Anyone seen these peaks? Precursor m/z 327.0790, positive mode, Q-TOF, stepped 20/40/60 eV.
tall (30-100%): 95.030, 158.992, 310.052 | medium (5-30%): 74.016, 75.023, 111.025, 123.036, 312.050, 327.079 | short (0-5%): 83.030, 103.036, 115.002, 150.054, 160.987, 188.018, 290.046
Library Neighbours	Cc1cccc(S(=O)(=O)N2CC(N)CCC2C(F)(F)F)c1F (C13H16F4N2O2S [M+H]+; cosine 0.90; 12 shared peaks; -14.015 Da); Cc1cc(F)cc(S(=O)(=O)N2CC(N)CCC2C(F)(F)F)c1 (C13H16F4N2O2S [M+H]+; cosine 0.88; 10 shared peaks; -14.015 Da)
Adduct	[M+H]+
Candidate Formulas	C9H18N4O5S2 (-0.4 ppm), C12H14F4N2O2S (+1.6 ppm), C17H14N2O3S (-2.4 ppm), C12H17F2O6P (-4.2 ppm), C12H14N4O5S (+9.9 ppm); 89 CHNOPSFCl formulas within 10 ppm
Formula	C12H14F4N2O2S
Fragments	310.052 C12H12F4NO2S+, 158.992 C6H4FO2S+, 75.023 C6H3+, 74.016 C6H2+
Smiles	NC1CCC(C(F)(F)F)N(S(=O)(=O)c2ccccc2F)C1
